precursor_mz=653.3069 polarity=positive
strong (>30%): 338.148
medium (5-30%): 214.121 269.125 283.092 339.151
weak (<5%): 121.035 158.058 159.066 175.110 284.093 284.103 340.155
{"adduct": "[2M+Na]+", "neutral_mass": "315.1583", "formula": "C17H21N3O3", "fragments": "338.148 C17H21N3NaO3+, 214.121 C12H17NNaO+", "smiles": "Cc1ccc(CNC(=O)NCc2ccon2)c(OCC2CC2)c1", "instrument": "Bruker timsTOF Pro 2", "collision_energy": "60 eV", "ccs": "257.4"}
